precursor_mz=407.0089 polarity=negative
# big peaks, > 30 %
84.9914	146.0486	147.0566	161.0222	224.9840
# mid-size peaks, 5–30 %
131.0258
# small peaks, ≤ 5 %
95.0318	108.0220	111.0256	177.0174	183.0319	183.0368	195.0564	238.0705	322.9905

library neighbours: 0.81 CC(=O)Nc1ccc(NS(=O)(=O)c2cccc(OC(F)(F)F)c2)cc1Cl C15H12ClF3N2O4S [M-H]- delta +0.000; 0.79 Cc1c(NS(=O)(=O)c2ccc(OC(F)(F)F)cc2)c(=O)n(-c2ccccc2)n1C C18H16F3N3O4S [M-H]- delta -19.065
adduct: [M-H]-
neutral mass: 408.0158
formula: C15H12ClF3N2O4S
fragments: 224.9840 C7H4F3O3S-; 161.0222 C7H4F3O-; 147.0566 C8H7N2O-; 146.0486 C8H6N2O-; 84.9914 CF3O-
smiles: CC(=O)Nc1ccc(NS(=O)(=O)c2ccc(OC(F)(F)F)cc2)cc1Cl
name: N-{2-chloro-4-[4-(trifluoromethoxy)benzenesulfonamido]phenyl}acetamide
instrument: Bruker timsTOF Pro 2
collision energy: 60 eV
ccs: 186.6
